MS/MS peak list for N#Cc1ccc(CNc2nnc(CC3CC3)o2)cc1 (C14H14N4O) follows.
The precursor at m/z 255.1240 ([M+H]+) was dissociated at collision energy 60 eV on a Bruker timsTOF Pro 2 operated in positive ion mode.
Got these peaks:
116.050 69 C8H6N+
90.034 9
89.039 100 C7H5+
